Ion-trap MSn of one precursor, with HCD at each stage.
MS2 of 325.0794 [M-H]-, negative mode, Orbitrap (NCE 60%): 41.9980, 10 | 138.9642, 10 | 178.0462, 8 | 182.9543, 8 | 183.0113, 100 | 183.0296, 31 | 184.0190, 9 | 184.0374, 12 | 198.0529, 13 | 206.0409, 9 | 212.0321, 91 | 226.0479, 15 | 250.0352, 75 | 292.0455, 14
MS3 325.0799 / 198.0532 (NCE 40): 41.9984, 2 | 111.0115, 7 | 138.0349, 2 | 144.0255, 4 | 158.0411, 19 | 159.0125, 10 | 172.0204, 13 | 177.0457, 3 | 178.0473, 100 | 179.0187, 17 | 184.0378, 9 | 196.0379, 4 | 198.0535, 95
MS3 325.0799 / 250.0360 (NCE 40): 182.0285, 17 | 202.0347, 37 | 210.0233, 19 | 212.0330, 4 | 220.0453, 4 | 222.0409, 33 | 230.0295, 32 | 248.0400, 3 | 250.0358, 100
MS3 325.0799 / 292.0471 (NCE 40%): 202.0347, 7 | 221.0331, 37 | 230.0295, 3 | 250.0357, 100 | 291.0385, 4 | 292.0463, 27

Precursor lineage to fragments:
C15H12F3N2O3-, minus C5H5NO3 gives C10H7F3N-
C15H12F3N2O3-, minus C3H7O2 gives C12H5F3N2O-
C15H12F3N2O3-, minus CH5O gives C14H7F3N2O2-
Question: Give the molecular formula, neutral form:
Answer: C15H13F3N2O3
Question: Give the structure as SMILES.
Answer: CC1(O)CN(C(=O)c2cc3ccc(C(F)(F)F)cc3[nH]c2=O)C1
